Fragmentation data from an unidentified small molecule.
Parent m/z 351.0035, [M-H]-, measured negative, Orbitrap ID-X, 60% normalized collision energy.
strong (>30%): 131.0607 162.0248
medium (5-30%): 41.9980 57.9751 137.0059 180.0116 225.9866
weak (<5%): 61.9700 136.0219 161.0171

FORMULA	C15H13ClN2O2S2
SMILES	Cc1ccc2c(c1)NC(SCc1ccccc1Cl)=NS2(=O)=O
